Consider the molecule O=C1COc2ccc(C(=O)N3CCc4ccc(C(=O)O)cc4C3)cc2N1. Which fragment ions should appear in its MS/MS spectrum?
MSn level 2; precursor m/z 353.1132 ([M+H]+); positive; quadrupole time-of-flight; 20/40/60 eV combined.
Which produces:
high | 353.114 [C19H17N2O5+] / 176.035 [C9H6NO3+]
mid | 335.104 [C19H15N2O4+] / 204.067 [C11H10NO3+] / 160.077 [C10H10NO+] / 148.040 [C8H6NO2+] / 142.066 [C10H8N+] / 117.071 [C9H9+] / 115.055 [C9H7+] / 106.029 [C6H4NO+]
low | 186.055 [C11H8NO2+] / 92.050 [C6H6N+]
Collision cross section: 186.9
